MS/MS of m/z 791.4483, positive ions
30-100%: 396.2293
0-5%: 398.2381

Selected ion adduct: [2M+H]+
From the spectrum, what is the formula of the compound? C23H29N3O3
Annotate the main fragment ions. 396.2293 C23H30N3O3+
Instrument: Bruker timsTOF Pro 2
Collision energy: 40 eV
CCS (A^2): 268.3
